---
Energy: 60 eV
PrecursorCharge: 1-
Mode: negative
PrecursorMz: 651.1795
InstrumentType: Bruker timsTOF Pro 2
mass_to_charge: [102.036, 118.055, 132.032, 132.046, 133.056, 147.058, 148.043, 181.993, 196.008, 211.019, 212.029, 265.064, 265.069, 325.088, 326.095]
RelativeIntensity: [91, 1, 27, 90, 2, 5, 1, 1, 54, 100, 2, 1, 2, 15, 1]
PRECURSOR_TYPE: [2M-H]-
Molecular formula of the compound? C14H18N2O5S
What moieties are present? carboxylic acid, methoxy, nitrile, sulfonamide, benzene ring
Common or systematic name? (2S)-2-(4-cyano-2-methoxybenzenesulfonamido)-4-methylpentanoic acid
Proposed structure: COc1cc(C#N)ccc1S(=O)(=O)NC(CC(C)C)C(=O)O
